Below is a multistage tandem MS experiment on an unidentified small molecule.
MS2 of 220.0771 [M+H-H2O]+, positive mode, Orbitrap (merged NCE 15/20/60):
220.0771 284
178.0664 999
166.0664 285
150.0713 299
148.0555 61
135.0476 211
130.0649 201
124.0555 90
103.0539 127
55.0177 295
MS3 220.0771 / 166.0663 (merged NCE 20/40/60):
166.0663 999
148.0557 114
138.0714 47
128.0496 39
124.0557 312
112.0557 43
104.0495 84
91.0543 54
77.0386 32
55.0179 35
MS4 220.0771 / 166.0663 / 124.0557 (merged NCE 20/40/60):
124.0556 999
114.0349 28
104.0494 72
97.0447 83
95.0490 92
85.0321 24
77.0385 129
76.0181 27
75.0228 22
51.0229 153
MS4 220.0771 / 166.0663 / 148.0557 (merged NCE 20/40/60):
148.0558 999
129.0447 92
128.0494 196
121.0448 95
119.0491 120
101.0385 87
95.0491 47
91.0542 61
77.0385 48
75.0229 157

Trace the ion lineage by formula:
C12H11FNO2+, minus C3H2O gives C9H9FNO+, minus C2H2O gives C7H7FN+
C12H11FNO2+, minus C3H2O gives C9H9FNO+, minus H2O gives C9H7FN+
Q: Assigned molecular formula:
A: C12H12FNO3
Q: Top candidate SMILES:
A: O=C(O)CCN1C(=O)CCc2cc(F)ccc21
Q: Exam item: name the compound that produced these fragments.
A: 3-(6-fluoro-2-oxo-1,2,3,4-tetrahydroquinolin-1-yl)propanoic acid
